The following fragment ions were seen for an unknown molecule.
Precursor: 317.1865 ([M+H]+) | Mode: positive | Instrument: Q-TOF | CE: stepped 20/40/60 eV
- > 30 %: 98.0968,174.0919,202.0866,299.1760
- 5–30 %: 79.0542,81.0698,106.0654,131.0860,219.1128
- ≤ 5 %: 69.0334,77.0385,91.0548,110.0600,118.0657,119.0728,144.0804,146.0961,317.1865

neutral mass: 316.1787
fragments: 299.1760 C18H23N2O2+, 219.1128 C12H15N2O2+, 202.0866 C12H12NO2+, 174.0919 C11H12NO+, 106.0654 C7H8N+, 98.0968 C6H12N+, 81.0698 C6H9+, 79.0542 C6H7+
formula: C18H24N2O3
smiles: O=C(Cc1ccc(N2CCCC2=O)cc1)NC1CCC(O)CC1
name: N-(4-hydroxycyclohexyl)-2-[4-(2-oxopyrrolidin-1-yl)phenyl]acetamide
